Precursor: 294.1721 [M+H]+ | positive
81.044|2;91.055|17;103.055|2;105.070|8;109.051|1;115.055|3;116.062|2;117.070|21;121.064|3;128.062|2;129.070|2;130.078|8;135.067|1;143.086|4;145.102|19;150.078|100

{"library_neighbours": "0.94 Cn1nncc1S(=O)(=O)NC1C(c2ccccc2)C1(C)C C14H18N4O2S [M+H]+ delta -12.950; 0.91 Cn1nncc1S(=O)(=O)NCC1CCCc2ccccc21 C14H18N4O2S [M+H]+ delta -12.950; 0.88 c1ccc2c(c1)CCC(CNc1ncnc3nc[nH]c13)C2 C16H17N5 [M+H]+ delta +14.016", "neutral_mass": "293.1640", "candidate_formulas": "C17H19N5 (+2.7 ppm), C11H21F2N5O2 (-5.1 ppm), C16H23NO4 (+7.2 ppm), C14H25F2NOS (+8.0 ppm), C14H23N5S (-8.8 ppm); 15 CHNOPSFCl formulas within 10 ppm", "formula": "C17H19N5", "fragments": "150.078 C6H8N5+, 145.102 C11H13+, 130.078 C10H10+, 117.070 C9H9+, 91.055 C7H7+", "smiles": "n1c(NC2C(c3ccccc3)C2(C)C)ccc2nnc(C)n12", "instrument": "Bruker timsTOF Pro 2", "collision_energy": "40 eV", "ccs": "174.8"}
